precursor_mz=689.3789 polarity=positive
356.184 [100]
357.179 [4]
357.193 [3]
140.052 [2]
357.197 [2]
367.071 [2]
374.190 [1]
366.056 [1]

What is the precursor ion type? [2M+Na]+. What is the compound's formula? C19H27NO4. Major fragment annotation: 356.184 C19H27NNaO4+. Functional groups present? amide, methoxy, benzene ring, piperidine. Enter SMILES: COc1cc(C(=O)N2CCC(OC)CC2)ccc1OC1CCCC1. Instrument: Bruker timsTOF Pro 2. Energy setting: 60 eV. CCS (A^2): 279.1.
